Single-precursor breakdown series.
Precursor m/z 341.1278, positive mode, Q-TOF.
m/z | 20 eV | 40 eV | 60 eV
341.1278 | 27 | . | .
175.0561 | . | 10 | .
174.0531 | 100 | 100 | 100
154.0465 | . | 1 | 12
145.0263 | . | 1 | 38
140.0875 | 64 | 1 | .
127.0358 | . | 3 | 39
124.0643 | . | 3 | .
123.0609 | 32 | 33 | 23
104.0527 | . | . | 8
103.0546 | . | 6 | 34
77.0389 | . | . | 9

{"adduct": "[M+H]+", "fragments": "154.0465 C8H6F2N+; 145.0263 C7H4F3+; 140.0875 C8H11FN+; 127.0358 C7H5F2+; 123.0609 C8H8F+; 103.0546 C8H7+", "formula": "C17H16F4N2O", "smiles": "O=C(CNc1cccc(C(F)(F)F)c1)NCCc1ccc(F)cc1"}
